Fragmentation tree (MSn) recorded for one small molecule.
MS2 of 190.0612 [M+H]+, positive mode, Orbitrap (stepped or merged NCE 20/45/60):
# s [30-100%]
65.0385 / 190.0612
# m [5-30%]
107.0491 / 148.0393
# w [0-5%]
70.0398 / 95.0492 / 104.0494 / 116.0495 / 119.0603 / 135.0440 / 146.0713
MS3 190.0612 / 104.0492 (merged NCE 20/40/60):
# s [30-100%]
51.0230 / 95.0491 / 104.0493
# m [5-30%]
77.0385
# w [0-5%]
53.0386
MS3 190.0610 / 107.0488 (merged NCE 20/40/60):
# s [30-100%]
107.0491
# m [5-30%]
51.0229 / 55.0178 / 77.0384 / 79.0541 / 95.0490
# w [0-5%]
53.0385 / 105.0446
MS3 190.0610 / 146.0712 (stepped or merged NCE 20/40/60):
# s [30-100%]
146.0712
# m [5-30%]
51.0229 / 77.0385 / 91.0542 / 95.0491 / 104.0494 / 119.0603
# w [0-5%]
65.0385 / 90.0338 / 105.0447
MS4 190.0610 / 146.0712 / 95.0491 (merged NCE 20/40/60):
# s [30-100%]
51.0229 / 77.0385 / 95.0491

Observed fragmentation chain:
C9H8N3O2+, minus C2HN3O gives C7H7O+
C9H8N3O2+, minus CO2 gives C8H8N3+
Formula: C9H7N3O2
Smiles: c1cc(C(=O)O)ccc1-n1cnnc1
